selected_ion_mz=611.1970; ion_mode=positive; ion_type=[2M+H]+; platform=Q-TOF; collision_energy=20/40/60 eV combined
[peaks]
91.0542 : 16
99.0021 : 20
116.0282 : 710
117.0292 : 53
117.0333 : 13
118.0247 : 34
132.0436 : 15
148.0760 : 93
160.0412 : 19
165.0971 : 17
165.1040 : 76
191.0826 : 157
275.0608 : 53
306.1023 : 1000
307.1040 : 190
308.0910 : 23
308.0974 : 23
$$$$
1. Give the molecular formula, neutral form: C13H15N5O2S
2. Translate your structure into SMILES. CNC(=O)c1cccc(CNC(=O)Nc2nnc(C)s2)c1
